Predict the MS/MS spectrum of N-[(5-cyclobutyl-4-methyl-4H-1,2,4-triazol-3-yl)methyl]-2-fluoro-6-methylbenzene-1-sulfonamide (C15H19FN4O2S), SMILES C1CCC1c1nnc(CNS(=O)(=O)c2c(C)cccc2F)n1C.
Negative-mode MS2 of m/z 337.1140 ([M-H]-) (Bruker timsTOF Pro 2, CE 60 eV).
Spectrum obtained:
109.0462 100 C7H6F-
89.0400 37 C7H5-
154.0097 25
91.0554 24 C7H7-
116.0506 22
116.0548 21
63.9629 17 O2S-
155.0161 14 C7H7O2S-
125.0415 13
116.0485 13
105.0344 12
108.0572 11 C5H6N3-
119.0380 8
107.0503 8
94.0420 3
Collision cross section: 182.3
